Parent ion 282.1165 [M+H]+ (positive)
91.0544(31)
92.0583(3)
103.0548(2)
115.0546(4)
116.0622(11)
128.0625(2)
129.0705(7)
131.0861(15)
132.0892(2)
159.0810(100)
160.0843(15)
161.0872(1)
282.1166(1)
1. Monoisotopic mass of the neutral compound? 281.1086
2. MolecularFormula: C14H19NO3S
3. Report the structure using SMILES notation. CS(=O)(=O)CCNC(=O)c1ccc2c(c1)CCCC2
4. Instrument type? Bruker timsTOF Pro 2
5. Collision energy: stepped 20/40/60 eV
6. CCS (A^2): 167.0
